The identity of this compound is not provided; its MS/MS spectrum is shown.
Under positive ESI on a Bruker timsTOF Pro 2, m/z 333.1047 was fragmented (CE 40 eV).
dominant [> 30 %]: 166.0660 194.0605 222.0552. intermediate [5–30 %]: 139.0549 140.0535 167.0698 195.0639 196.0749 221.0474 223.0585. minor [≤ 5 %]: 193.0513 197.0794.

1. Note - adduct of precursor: [M+H]+
2. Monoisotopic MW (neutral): 332.0972
3. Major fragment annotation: 222.0552 C14H8NO2+, 221.0474 C14H7NO2+, 196.0749 C13H10NO+, 194.0605 C13H8NO+, 140.0535 C4H8F2NO2+
4. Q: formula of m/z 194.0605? C13H8NO+
5. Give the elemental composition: C17H14F2N2O3
6. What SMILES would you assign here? O=C(NCC(F)(F)CO)c1ccc2noc(-c3ccccc3)c2c1
7. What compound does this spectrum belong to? N-(2,2-difluoro-3-hydroxypropyl)-3-phenyl-2,1-benzoxazole-5-carboxamide
